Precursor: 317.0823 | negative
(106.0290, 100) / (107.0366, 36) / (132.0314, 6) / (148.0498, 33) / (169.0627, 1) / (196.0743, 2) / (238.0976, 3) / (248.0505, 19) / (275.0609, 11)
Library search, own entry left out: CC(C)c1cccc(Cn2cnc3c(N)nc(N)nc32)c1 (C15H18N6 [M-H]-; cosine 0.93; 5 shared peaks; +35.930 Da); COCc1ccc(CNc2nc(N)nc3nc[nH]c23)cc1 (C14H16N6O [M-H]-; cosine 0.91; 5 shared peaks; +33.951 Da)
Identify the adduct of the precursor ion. [M-H]-
Give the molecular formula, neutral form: C13H14N6O2S
Exercise: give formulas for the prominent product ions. 238.0976 C12H10N6-; 132.0314 C5H2N5-
Which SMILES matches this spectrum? CS(=O)(=O)c1ccc(CNc2nc(N)nc3nc[nH]c23)cc1
Instrument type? Bruker timsTOF Pro 2
Collision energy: 40 eV
Collision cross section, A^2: 172.9
